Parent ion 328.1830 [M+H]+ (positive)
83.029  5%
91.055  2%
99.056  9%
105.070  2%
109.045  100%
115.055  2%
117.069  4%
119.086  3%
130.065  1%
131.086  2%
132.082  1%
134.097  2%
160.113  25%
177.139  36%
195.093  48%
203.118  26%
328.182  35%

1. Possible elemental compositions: C13H30ClN3O2S (+3.0 ppm), C19H22FN3O (+3.2 ppm), C16H26FN3OS (-7.1 ppm), C18H30ClNS (-9.2 ppm); 29 CHNOPSFCl formulas within 10 ppm
2. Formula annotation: C19H22FN3O
3. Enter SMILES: N1(CCNC(=O)NCc2ccccc2F)CCc2ccccc2C1
4. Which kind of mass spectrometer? Bruker timsTOF Pro 2
5. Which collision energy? stepped 20/40/60 eV
6. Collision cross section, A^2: 178.9
